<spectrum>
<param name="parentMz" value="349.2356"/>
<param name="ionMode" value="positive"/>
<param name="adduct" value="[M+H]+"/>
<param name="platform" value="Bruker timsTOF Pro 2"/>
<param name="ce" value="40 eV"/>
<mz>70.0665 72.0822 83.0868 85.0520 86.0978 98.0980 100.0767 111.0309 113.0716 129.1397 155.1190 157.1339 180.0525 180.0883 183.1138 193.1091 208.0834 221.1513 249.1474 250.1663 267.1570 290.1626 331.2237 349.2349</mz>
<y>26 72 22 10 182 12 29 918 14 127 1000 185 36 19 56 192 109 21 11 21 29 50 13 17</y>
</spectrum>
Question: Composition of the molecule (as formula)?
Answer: C17H28N6O2
Question: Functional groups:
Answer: lactam, urea
Question: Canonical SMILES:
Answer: CCCN1CCCN(C(=O)Nc2ncn(C3CCCCC3)n2)CC1=O
